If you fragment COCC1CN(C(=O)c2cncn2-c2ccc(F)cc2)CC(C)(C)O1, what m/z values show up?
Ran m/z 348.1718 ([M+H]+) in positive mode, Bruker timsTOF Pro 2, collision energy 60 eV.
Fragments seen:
# Large, above 30% of base peak
134.041; 189.047 [C10H6FN2O+]
# Medium, 5-30%
107.030; 122.041; 136.056; 161.052 [C9H6FN2+]; 163.068 [C9H8FN2+]; 175.074; 218.073 [C11H9FN3O+]
# Small, below 5%
94.040 [C4H4N3+]; 95.029 [C6H4F+]; 109.046 [C7H6F+]; 124.056; 133.029; 146.041 [C9H5FN+]; 148.056; 162.036
